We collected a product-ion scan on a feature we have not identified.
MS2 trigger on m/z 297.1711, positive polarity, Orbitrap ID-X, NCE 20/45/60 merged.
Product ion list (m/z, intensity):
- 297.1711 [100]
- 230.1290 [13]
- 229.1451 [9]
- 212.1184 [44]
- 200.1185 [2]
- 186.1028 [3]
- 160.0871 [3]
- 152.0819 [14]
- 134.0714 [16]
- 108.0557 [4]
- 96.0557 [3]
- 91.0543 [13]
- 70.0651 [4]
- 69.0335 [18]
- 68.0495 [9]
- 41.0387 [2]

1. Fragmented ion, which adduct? [M+H]+
2. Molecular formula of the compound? C17H20N4O
3. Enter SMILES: O=C(NC1CCc2nnc(Cc3ccccc3)n2C1)C1CC1
